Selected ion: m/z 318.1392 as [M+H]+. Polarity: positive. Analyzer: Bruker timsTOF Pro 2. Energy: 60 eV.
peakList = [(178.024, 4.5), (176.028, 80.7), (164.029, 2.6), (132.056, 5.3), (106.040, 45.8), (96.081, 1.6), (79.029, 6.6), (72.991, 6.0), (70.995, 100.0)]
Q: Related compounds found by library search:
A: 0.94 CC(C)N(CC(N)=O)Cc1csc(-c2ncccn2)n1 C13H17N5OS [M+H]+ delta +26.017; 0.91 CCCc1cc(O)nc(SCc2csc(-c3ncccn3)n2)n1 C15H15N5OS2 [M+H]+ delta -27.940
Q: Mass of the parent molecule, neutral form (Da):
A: 317.1310
Q: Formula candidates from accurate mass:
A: C15H19N5OS (+2.8 ppm), C11H24FNO6S (+3.4 ppm), C9H22Cl2FN7 (+6.8 ppm), C19H21ClFN (-8.6 ppm), C12H15N9O2 (-9.3 ppm); 39 CHNOPSFCl formulas within 10 ppm
Q: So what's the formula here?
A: C15H19N5OS
Q: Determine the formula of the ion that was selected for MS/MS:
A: C15H20N5OS+
Q: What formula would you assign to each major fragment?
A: 176.028 C8H6N3S+; 79.029 C4H3N2+
Q: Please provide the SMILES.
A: NC(=O)CN(Cc1csc(-c2ncccn2)n1)C1CCCC1
